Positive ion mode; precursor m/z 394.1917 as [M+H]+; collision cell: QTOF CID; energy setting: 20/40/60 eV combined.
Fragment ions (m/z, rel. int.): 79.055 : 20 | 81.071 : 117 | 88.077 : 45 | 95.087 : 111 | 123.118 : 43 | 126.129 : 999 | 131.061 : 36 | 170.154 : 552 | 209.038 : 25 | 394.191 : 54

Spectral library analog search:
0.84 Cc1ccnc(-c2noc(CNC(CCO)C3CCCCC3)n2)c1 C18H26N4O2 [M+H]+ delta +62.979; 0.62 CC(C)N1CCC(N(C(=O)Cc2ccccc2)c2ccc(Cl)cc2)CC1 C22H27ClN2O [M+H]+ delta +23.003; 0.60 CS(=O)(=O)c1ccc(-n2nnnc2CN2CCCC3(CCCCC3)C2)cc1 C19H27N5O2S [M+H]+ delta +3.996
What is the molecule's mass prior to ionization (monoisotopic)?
393.1835
Which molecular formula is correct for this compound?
C18H27N5O3S
Structure, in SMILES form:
CS(=O)(=O)c1ccc(-n2nnnc2CNC(CCO)C2CCCCC2)cc1
Exam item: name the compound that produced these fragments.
3-cyclohexyl-3-({[1-(4-methanesulfonylphenyl)-1H-1,2,3,4-tetrazol-5-yl]methyl}amino)propan-1-ol
